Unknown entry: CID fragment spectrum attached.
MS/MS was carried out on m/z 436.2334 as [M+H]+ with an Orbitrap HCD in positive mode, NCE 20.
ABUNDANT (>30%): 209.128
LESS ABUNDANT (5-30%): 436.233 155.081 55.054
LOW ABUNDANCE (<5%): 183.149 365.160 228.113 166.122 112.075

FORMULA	C24H29N5O3
GROUPS	amide, urea, benzene ring, piperidine
SMILES	c1cc(NC(=O)N2CCCC(C(=O)NCC3CC3)C2)ccc1NC(=O)Nc1ccccc1
NAME	N3-(CYCLOPROPYLMETHYL)-N1-{4-[(PHENYLCARBAMOYL)AMINO]PHENYL}PIPERIDINE-1,3-DICARBOXAMIDE
